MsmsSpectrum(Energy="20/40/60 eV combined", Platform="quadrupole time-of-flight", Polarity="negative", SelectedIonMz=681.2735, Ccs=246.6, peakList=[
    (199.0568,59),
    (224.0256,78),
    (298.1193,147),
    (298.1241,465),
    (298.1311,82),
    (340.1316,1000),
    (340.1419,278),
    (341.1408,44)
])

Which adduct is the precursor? [2M-H]-. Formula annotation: C15H23N3O4S. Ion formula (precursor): C30H45N6O8S2-. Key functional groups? amide, sulfonamide, benzene ring. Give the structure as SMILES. CNS(=O)(=O)c1cccc(CNC(=O)C(NC(C)=O)C(C)C)c1.
